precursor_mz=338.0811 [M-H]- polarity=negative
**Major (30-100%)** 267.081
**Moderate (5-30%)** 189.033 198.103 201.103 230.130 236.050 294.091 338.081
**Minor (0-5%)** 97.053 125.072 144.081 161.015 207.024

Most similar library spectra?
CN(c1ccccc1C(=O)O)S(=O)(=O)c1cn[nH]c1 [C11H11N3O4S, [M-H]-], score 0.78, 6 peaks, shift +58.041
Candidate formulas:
C14H17N3O5S (-1.5 ppm), C12H14ClF4N5 (+2.9 ppm), C14H17F4NO2S (-9.5 ppm); 82 CHNOPSFCl formulas within 10 ppm
Neutral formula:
C14H17N3O5S
Annotate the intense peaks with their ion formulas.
294.091 C13H16N3O3S-, 236.050 C10H10N3O2S-, 189.033 C6H9N2O3S-
What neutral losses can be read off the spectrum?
CO2 (carbon dioxide) to 294.091
What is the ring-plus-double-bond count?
8
Please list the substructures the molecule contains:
carboxylic acid, methoxy, aniline nitrogen, sulfonamide, benzene ring, pyrazole
Structure, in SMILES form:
COCCn1cc(S(=O)(=O)N(C)c2ccccc2C(=O)O)cn1
Which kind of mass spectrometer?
Bruker timsTOF Pro 2
Energy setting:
20 eV
CCS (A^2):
180.9
